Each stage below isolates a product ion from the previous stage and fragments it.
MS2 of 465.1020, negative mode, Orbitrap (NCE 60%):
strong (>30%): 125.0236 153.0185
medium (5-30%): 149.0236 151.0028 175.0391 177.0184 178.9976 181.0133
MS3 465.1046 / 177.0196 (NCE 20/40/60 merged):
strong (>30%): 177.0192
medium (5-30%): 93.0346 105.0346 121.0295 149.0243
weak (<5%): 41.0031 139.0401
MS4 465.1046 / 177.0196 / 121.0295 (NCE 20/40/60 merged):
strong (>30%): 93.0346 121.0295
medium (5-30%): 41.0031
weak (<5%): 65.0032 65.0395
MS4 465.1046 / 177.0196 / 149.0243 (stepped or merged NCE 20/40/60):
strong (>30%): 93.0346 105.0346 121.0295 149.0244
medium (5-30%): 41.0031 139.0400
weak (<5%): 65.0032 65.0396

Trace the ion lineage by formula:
C21H21O12-, minus C12H16O8 gives C9H5O4-, minus C2O2 gives C7H5O2-
C21H21O12-, minus C12H16O8 gives C9H5O4-, minus CO gives C8H5O3-
How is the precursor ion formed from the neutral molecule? [M-H]-
Which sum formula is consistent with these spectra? C21H22O12
Biosynthetic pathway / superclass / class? Shikimates and Phenylpropanoids > Flavonoids
Compound: Taxifolin 7-glucoside
Structure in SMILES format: O=C1c2c(O)cc(OC3OC(CO)C(O)C(O)C3O)cc2OC(c2ccc(O)c(O)c2)C1O
Natural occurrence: Rhododendron prunifolium, Rhododendron bakeri
